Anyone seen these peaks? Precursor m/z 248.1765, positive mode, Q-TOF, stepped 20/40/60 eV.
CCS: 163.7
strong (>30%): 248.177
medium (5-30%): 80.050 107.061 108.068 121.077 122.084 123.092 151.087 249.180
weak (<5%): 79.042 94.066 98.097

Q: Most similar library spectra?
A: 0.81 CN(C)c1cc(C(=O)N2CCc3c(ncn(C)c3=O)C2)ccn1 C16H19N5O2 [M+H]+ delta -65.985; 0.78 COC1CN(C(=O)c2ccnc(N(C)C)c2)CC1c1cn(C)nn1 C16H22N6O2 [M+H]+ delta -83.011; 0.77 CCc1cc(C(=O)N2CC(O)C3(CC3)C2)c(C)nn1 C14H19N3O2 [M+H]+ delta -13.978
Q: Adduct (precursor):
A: [M+H]+
Q: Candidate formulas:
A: C14H21N3O (+3.1 ppm), C12H26NO2P (-3.6 ppm), C7H18FN9 (+9.3 ppm); 5 CHNOPSFCl formulas within 10 ppm
Q: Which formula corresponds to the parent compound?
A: C14H21N3O
Q: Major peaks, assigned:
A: 151.087 C8H11N2O+; 123.092 C7H11N2+; 108.068 C6H8N2+; 107.061 C6H7N2+; 80.050 C5H6N+
Q: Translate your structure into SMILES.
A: CN(C)c1cc(C(=O)N2CCCCCC2)ccn1
Q: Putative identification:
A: 4-(azepane-1-carbonyl)-N,N-dimethylpyridin-2-amine
